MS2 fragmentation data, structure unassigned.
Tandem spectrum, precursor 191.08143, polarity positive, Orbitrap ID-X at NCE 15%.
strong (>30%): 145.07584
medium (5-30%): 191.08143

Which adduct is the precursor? [M+H]+. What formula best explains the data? C10H10N2O2. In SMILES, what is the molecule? Cn1nc(CC(=O)O)c2ccccc21.
